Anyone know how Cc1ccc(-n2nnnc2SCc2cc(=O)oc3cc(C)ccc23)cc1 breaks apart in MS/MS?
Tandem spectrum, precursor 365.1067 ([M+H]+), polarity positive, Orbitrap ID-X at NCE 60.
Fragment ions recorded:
strong (>30%): 105.0695 134.0182 135.0261 149.0417 [C9H9S+] 177.0369 [C10H9OS+]
medium (5-30%): 44.9792 [CHS+] 91.0539 [C7H7+] 103.0539 [C8H7+] 104.0573 115.0539 [C9H7+] 116.0618 [C9H8+] 133.0645 [C9H9O+] 145.0646 [C10H9O+] 161.0595 [C10H9O2+] 163.0208 [C9H7OS+] 164.0401 172.0519 [C11H8O2+] 190.0084 [C10H6O2S+] 205.0320 [C11H9O2S+]
weak (<5%): 117.0696 [C9H9+]
